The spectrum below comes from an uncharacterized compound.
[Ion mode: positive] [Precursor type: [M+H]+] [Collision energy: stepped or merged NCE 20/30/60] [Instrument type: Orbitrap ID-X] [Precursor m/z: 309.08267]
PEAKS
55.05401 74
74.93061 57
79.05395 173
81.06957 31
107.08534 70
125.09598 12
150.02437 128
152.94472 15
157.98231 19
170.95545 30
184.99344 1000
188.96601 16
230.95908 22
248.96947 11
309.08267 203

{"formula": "C15H17ClN2OS", "smiles": "O=C(CCC1CCCC1)Nc1nc2ccc(Cl)cc2s1"}
